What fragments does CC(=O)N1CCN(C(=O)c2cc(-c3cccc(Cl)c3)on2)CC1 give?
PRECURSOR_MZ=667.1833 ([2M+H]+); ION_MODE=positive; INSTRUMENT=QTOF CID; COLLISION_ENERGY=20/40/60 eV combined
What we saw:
strong (>30%): 334.096 292.085
medium (5-30%): 113.071
weak (<5%): 155.083
